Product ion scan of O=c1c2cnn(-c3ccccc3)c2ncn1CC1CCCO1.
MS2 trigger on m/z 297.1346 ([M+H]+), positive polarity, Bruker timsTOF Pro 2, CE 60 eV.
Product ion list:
```
77.039; 40
89.039; 22
92.050; 11
104.050; 27
114.035; 26
116.050; 54
119.061; 18
129.046; 8
131.061; 100
134.072; 22
141.046; 74
143.062; 24
144.056; 16
157.065; 8
158.072; 69
159.055; 13
168.056; 20
169.041; 38
186.067; 54
213.076; 7
```
CCS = 169.7
